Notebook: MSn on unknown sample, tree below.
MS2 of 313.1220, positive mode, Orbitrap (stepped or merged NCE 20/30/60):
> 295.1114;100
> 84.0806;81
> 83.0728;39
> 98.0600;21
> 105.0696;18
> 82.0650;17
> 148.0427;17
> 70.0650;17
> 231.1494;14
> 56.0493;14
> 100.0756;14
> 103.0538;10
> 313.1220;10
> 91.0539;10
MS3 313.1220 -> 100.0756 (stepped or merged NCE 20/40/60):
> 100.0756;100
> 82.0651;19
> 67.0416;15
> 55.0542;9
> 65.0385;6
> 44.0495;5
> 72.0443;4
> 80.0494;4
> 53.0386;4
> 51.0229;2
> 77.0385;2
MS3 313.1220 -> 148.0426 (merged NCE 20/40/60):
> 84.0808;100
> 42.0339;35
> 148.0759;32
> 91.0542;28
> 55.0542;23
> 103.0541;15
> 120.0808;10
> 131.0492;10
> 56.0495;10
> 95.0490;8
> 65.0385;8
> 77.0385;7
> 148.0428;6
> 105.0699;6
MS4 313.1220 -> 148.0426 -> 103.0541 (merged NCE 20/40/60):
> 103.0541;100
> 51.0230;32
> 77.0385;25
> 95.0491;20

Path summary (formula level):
C14H21N2O4S+ -(C9H11NO2)-> C5H10NO2S+
Adduct	[M+H]+
Formula	C14H20N2O4S
Smiles	O=C(O)c1cccc(CCNS(=O)(=O)N2CCCCC2)c1
